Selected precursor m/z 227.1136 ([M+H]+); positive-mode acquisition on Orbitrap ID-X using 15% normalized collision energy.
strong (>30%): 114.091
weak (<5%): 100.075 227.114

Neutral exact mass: 226.1066. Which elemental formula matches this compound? C9H14N4O3. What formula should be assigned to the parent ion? C9H15N4O3+. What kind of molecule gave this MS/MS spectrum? Azoles / Imidazoles. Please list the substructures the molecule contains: tertiary amine, nitro, morpholine, imidazole. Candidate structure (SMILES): O=[N+]([O-])c1cncn1CCN1CCOCC1. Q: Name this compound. Nimorazole.
